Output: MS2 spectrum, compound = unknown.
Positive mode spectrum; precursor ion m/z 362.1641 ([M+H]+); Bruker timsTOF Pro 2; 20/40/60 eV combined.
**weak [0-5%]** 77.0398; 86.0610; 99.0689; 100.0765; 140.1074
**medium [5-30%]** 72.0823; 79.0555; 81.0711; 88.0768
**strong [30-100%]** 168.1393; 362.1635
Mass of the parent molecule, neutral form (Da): 361.1557
Give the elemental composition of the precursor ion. C19H25ClN3O2+
Major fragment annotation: 168.1393 C10H18NO+, 100.0765 C5H10NO+, 88.0768 C4H10NO+, 81.0711 C6H9+, 79.0555 C6H7+, 72.0823 C4H10N+
Fragment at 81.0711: C6H9+
For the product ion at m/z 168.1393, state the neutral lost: C9H7ClN2O
Determine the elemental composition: C19H24ClN3O2
Total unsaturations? 9
Which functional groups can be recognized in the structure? amide; tertiary amine; nitrile; benzene ring; aryl chloride
Elucidated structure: N#Cc1ccc(NC(=O)CCN2CCOCC(C3CCC3)C2)cc1Cl
